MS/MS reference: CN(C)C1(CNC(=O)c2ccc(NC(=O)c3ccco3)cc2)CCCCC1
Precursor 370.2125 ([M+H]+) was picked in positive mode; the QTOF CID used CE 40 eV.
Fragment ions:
95.0130 6 C5H3O2+
95.0860 8 C7H11+
121.0288 26
188.0714 10 C11H10NO2+
214.0505 100 C12H8NO3+
231.0770 13 C12H11N2O3+
